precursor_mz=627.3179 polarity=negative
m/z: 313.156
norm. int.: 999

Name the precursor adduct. [2M-H]-. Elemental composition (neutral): C18H22N2O3. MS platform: Bruker timsTOF Pro 2. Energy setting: 20 eV. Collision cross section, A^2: 260.7.
